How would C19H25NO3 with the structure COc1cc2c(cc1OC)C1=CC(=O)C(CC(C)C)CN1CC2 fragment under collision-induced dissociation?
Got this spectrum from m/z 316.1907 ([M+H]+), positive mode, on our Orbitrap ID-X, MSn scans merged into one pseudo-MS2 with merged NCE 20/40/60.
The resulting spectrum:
91.054 ... 5
169.052 ... 5
184.076 ... 12
196.076 ... 12
199.063 ... 19
212.071 ... 18
214.086 ... 27
216.102 ... 8
227.058 ... 22
228.102 ... 6
230.118 ... 8
239.094 ... 11
240.066 ... 18
242.081 ... 100
243.089 ... 12
258.113 ... 26
272.165 ... 25
282.149 ... 18
300.160 ... 18
316.191 ... 16
